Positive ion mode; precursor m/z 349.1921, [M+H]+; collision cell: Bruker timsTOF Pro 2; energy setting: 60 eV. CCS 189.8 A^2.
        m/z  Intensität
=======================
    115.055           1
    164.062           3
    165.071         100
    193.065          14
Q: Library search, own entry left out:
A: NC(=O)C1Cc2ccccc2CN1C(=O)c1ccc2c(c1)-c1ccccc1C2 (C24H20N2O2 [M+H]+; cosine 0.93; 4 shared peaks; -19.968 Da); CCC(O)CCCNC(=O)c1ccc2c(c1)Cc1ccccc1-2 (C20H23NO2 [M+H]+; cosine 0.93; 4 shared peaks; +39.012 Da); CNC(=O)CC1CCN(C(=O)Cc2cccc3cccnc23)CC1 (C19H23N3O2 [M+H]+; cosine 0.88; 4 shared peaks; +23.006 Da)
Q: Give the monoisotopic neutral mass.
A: 348.1838
Q: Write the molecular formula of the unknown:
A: C22H24N2O2
Q: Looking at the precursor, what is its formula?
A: C22H25N2O2+
Q: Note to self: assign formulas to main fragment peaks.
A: 193.065 C14H9O+; 165.071 C13H9+
Q: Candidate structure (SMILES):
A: CC(=O)NCC1CCN(C(=O)c2ccc3c(c2)Cc2ccccc2-3)CC1
